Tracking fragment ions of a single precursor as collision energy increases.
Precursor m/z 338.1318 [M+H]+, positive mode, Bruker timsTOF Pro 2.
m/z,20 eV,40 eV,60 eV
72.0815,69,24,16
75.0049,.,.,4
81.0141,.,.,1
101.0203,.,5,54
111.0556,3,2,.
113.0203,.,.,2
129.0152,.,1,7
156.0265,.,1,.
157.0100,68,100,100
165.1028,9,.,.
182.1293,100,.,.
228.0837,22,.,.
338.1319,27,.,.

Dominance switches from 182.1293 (C9H16N3O+) to 157.0100 (C7H3F2O2+) across the collision energy range.
Major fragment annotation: 228.0837 C11H12F2NO2+; 182.1293 C9H16N3O+; 157.0100 C7H3F2O2+; 101.0203 C5H3F2+; 72.0815 C4H10N+. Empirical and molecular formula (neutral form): C16H17F2N3O3. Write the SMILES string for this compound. CC(C)C(NC(=O)c1c(O)cc(F)cc1F)c1nc(C2CC2)no1.
